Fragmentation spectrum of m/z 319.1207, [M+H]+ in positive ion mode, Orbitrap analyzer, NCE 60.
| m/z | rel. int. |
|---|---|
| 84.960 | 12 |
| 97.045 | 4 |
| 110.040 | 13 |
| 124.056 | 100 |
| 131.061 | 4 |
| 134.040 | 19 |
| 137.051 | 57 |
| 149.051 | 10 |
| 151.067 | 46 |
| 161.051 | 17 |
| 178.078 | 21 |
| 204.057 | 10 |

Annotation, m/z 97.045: C6H6F+
Formula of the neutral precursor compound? C15H15FN4O3
Annotated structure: O=C(Nc1ccnn1-c1ccc(F)cc1)NC1CC(C(=O)O)C1
